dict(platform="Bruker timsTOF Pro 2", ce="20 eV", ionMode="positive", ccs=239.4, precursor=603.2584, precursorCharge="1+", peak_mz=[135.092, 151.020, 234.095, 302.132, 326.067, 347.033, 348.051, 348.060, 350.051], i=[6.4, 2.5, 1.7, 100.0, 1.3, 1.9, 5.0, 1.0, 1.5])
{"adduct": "[2M+H]+", "formula": "C16H19N3OS", "fragments": "302.132 C16H20N3OS+; 135.092 C8H11N2+", "smiles": "CSc1ccccc1C(=O)N1CCCCC1c1cn[nH]c1"}
